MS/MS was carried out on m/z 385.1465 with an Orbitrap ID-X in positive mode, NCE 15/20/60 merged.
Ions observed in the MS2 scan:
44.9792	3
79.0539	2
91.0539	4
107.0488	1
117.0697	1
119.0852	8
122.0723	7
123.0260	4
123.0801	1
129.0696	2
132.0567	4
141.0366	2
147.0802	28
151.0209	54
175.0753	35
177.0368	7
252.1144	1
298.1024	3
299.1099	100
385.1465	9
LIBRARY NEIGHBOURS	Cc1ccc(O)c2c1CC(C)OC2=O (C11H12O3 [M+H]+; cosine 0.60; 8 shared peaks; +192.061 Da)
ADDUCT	[M+H]+
NEUTRAL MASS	384.1395
FORMULA	C22H24O4S
FRAGMENTS	299.1099 C18H19O2S+, 175.0753 C11H11O2+, 151.0209 C8H7OS+, 147.0802 C10H11O+, 119.0852 C9H11+
CLASS	Linear 1,3-diarylpropanoids / Chalcones and dihydrochalcones
GROUPS	carboxylic acid; ketone; thioether; benzene ring
SMILES	CSc1ccc(C(=O)C=Cc2cc(C)c(OC(C)(C)C(=O)O)c(C)c2)cc1
NAME	Elafibranor
